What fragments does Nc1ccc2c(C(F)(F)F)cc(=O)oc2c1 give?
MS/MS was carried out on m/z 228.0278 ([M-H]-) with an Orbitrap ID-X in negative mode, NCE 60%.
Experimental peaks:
112.0189	82 C8H2N-
132.0250	87
140.0138	44 C9H2NO-
152.0312	36
160.0200	100 C9H3FNO-
180.0262	27 C9H4F2NO-
208.0211	34 C10H4F2NO2-
228.0270	20 C10H5F3NO2-
